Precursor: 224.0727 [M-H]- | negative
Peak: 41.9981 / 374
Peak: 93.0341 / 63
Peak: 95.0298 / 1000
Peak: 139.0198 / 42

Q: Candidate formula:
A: C11H12FNO3
Q: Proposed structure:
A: C(=O)(O)C(C)(C)NC(=O)c1ccc(F)cc1
Q: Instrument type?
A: Orbitrap ID-X
Q: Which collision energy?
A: 60% (normalized)
